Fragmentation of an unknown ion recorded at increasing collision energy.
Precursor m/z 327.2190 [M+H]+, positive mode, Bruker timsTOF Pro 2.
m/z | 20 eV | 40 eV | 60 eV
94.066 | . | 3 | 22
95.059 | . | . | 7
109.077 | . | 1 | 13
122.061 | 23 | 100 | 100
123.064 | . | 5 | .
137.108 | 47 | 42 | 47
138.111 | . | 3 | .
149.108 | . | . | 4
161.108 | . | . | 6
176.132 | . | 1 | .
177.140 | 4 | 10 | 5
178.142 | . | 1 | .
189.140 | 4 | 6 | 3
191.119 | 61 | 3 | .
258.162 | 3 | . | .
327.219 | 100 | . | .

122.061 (C7H8NO+) becomes the base peak at high energy, while 327.219 (C19H27N4O+) holds that role at low energy.
Formula	C19H26N4O
Smiles	COc1ccc(CN2CCCC2c2nc3c(n2C)CCCC3)cn1
